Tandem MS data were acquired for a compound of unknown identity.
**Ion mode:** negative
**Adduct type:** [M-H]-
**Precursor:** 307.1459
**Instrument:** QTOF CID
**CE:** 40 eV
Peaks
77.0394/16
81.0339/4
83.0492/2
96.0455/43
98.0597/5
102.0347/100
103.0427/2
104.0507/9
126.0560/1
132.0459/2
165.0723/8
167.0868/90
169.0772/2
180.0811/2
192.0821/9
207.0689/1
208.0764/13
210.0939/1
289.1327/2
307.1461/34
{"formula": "C19H20N2O2", "name": "(2R)-N-(diphenylmethyl)-6-oxopiperidine-2-carboxamide", "smiles": "O=C1CCCC(C(=O)NC(c2ccccc2)c2ccccc2)N1"}
